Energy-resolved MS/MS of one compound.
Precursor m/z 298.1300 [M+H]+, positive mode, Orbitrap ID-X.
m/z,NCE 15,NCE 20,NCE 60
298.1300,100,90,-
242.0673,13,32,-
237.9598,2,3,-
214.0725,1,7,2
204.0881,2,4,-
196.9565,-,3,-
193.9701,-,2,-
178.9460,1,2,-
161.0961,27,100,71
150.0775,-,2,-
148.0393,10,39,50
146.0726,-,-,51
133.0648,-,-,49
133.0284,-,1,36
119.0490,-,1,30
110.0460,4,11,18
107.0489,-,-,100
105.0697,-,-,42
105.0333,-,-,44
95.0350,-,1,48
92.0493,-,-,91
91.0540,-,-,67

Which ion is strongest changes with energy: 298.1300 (C15H16N5O2+) at the low end, 107.0489 (C7H7O+) at the high end.
Write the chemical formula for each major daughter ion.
242.0673 C11H8N5O2+, 161.0961 C11H13O+, 146.0726 C10H10O+, 133.0648 C9H9O+, 119.0490 C8H7O+, 110.0460 C3H4N5+, 107.0489 C7H7O+, 105.0697 C8H9+
Formula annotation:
C15H15N5O2
Molecular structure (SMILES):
CC1(C)CC(c2nc(-c3ncn[nH]3)no2)c2ccccc2O1
